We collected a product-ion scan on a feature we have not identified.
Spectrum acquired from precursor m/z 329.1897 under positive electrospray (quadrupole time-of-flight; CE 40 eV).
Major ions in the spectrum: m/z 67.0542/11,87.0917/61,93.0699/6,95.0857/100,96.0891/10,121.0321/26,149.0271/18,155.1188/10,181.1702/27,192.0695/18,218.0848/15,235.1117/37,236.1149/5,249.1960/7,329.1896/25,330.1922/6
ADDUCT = [M+H]+
FORMULA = C16H28N2O3S
SMILES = CS(=O)(=O)CCCC(=O)N1CCN(C2CC3CCC2C3)CC1
NAME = 1-(4-{bicyclo[2.2.1]heptan-2-yl}piperazin-1-yl)-4-methanesulfonylbutan-1-one
